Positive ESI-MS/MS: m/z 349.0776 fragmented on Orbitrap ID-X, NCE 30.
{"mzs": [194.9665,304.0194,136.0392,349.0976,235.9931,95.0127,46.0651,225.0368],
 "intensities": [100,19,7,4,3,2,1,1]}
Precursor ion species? [M+H]+
Possible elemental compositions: C17H17ClN2O2S (+1.1 ppm), C12H18Cl2N6S (+3.6 ppm), C13H10F2N8S (-4.0 ppm), C14H16Cl2F2N4 (-4.8 ppm); 59 CHNOPSFCl formulas within 5 ppm
Neutral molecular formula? C17H17ClN2O2S
Deduce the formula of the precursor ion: C17H18ClN2O2S+
Interpreted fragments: 304.0194 C15H11ClNO2S+, 194.9665 C9H4ClOS+, 136.0392 C7H6NO2+
Which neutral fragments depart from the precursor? C2H7N (dimethylamine or ethylamine) to 304.0194
Present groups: amide; tertiary amine; benzene ring; furan; thiophene; aryl chloride
Q: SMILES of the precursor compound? c1(C(=O)NCC(c2ccco2)N(C)C)sc2ccccc2c1Cl
